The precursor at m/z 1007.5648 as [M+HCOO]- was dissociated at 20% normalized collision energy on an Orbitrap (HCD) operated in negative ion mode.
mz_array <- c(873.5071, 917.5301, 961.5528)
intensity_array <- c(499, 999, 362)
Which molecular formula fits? C43H74N14O11
Neutral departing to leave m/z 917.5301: C3H6O3
Propose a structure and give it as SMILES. N1C(=O)C(Cc2ccccc2)NC(=O)C(CCN)NC(=O)C(NC(=O)C(CCN)NC(=O)C(N)C(C)O)CCNC(=O)C(C(C)O)NC(=O)C(CCN)NC(=O)C(CCN)NC(=O)C1CC(C)C
Best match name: PMBN
